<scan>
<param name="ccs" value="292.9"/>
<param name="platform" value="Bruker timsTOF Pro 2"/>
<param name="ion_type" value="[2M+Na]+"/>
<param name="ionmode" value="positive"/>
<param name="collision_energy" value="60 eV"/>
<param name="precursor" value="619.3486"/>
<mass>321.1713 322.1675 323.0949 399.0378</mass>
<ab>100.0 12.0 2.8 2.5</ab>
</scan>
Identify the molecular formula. C17H22N4O. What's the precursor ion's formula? C34H44N8NaO2+. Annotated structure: Cc1n[nH]c(CC(=O)N2CCCC2c2cccc(C)c2C)n1.
